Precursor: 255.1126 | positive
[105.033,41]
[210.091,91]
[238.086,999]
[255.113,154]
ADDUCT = [M+H]+
FORMULA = C15H14N2O2
NEUTRAL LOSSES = H3N (ammonia) to 238.086, CH3NO (formamide (or NH3 + CO)) to 210.091
RDBE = 10
CLASS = Benzophenones
SMILES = NC(=O)Cc1cccc(C(=O)c2ccccc2)c1N
NAME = Nepafenac
INSTRUMENT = Orbitrap ID-X
COLLISION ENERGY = NCE 15%
